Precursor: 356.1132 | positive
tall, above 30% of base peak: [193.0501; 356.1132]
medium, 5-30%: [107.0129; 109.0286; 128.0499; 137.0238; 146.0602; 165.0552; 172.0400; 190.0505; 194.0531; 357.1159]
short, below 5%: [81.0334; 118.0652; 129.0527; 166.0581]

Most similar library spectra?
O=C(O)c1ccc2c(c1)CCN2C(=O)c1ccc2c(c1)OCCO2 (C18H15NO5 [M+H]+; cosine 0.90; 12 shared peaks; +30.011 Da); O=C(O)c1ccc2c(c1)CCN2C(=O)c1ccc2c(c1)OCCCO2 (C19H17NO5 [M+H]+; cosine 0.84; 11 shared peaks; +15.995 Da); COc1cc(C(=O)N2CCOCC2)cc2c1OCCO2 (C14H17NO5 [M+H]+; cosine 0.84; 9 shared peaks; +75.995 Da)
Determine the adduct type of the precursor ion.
[M+H]+
Give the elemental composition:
C19H17NO6
Structure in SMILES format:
c12cc(C(=O)N3CCc4cc(C(=O)O)ccc43)cc(OC)c1OCCO2
Identity:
1-(8-methoxy-2,3-dihydro-1,4-benzodioxine-6-carbonyl)-2,3-dihydro-1H-indole-5-carboxylic acid
MS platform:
Bruker timsTOF Pro 2
Collision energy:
stepped 20/40/60 eV
Collision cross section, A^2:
185.5
